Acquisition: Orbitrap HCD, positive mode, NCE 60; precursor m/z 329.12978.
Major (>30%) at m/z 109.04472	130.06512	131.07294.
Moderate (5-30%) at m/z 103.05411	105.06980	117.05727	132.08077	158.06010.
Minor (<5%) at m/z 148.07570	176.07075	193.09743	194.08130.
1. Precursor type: [M+H]+
2. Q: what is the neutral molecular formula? C18H17FN2O3
3. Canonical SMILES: n1c(CNC(=O)Cc2ccc(F)cc2)ccc(C(=O)O)c1C1CC1
